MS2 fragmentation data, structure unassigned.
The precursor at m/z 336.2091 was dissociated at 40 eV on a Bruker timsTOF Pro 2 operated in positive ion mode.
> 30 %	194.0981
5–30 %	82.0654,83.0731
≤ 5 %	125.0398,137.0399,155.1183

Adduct [M+H]+ -> M = 336.2091 - 1.0073 = 335.2018 Da
Taking C18H26FN3O2 from the 21 candidates at 10 ppm (+2.7 ppm error, RDBE 7).
Fragment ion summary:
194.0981 C11H13FNO+, loss of C7H14N2O
83.0731 C5H9N+, loss of C13H18FN2O2
82.0654 C5H8N+, loss of C13H19FN2O2
Assign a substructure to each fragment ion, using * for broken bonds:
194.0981 *CN1CCC(Oc2cccc(F)c2)C1
83.0731 *CN1CCC(*)C1
82.0654 *CN1CCC(*)C1
Structure: c1cc(F)cc(OC2CCN(CCC(=O)N3CCN(C)CC3)C2)c1 (C18H26FN3O2).
